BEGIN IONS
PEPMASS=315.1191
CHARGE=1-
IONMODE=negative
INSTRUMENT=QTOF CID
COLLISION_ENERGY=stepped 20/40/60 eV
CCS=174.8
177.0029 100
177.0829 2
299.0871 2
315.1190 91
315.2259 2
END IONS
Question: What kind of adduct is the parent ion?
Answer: [M-H]-
Question: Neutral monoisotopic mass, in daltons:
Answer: 316.1259
Question: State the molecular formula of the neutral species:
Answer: C12H15F3N6O
Question: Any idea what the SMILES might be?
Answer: Cn1nc(C(C)(C)C)cc1C(=O)Nc1nnc(C(F)(F)F)[nH]1
